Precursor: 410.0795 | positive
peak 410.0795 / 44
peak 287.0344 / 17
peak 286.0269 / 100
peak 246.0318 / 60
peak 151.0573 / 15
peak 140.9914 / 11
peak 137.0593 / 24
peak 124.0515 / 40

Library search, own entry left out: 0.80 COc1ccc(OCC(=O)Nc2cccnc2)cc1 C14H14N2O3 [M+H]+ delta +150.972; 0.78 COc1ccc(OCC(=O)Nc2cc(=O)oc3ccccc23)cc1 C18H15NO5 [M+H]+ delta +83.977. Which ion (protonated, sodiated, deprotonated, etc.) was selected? [M+H]+. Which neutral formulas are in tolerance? C22H16ClNO5 (+1.3 ppm), C9H19F3N7O2PS2 (-2.2 ppm), C12H14ClF2N7O5 (+2.3 ppm), C24H15N3S2 (+3.6 ppm), C15H18ClF6NOS (+5.0 ppm); 109 CHNOPSFCl formulas within 5 ppm. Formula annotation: C22H16ClNO5. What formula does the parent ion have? C22H17ClNO5+. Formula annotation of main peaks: 286.0269 C15H9ClNO3+; 246.0318 C13H9ClNO2+; 137.0593 C8H9O2+. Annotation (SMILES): c1cc(OCC(=O)Nc2ccc3c(=O)c4cccc(Cl)c4oc3c2)ccc1OC. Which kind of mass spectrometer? Orbitrap ID-X. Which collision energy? NCE 30.
